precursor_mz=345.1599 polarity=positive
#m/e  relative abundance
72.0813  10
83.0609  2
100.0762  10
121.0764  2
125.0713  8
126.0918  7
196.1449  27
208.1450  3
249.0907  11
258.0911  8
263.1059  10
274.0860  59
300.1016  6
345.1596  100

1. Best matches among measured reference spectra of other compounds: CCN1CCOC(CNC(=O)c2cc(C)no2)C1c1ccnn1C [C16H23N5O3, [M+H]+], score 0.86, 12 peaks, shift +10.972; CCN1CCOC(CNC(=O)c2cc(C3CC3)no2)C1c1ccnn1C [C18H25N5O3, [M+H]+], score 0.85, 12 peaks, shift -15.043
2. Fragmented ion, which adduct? [M+H]+
3. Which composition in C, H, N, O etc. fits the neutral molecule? C14H24N4O4S
4. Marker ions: 100.0762 = methylene-morpholinium
5. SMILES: n1ccc(C2C(CNS(=O)(=O)C3COC3)OCCN2CC)n1C
6. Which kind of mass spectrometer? Bruker timsTOF Pro 2
7. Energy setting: 20 eV
8. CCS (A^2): 179.1
